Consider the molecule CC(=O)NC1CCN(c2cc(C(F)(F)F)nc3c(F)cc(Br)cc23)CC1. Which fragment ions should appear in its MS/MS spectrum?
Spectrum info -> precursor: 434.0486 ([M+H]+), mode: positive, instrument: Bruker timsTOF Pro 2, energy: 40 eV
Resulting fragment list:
434.0493 [88] = C17H17BrF4N3O+, 375.0116 [32] = C15H12BrF4N2+, 320.9645 [56] = C11H6BrF4N2+, 308.9652 [23], 296.0931 [25] = C15H12F4N2+, 255.0545 [42] = C12H7F4N2+,
126.0919 [100] = C7H12NO+, 98.0602 [31] = C5H8NO+
Ion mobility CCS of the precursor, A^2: 186.6
